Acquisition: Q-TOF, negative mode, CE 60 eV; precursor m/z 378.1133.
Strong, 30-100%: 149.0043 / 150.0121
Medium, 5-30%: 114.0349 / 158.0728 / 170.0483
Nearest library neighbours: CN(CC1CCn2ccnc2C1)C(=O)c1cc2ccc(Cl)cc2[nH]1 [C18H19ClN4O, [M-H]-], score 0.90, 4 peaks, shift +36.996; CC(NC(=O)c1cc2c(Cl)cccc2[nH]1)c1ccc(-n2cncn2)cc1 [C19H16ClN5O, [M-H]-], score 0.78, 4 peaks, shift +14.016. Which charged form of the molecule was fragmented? [M-H]-. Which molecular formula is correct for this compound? C20H18ClN5O. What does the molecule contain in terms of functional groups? amide; benzene ring; indole; aryl chloride. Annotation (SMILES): CC(c1ccc(-n2cncn2)cc1)N(C)C(=O)c1cc2cc(Cl)ccc2[nH]1.
